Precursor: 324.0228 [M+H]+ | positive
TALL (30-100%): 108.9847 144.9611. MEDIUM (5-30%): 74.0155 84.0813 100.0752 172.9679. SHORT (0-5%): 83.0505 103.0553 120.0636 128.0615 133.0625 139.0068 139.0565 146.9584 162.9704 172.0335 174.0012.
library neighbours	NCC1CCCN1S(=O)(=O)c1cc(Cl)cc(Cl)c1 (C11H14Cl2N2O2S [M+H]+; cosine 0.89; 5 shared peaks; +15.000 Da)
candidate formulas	C12H15Cl2NO3S (+1.7 ppm), C13H7ClF5NO (+5.9 ppm), C15H11ClFNO2S (-8.6 ppm); 92 CHNOPSFCl formulas within 10 ppm
formula	C12H15Cl2NO3S
smiles	CCC1CN(S(=O)(=O)c2cc(Cl)cc(Cl)c2)CCO1
instrument	Bruker timsTOF Pro 2
collision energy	60 eV
